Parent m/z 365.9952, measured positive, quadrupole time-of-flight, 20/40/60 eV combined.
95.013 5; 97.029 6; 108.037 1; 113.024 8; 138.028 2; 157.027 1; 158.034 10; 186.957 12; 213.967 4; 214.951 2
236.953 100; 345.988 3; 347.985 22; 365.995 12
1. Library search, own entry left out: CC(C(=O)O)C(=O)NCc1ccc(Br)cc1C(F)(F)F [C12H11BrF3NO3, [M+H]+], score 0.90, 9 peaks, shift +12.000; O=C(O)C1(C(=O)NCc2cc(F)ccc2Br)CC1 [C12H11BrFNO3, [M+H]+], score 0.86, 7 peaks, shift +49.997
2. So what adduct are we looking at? [M+H]+
3. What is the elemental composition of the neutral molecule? C13H11BrF3NO3
4. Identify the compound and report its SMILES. O=C(O)C1(C(=O)NCc2ccc(Br)cc2C(F)(F)F)CC1
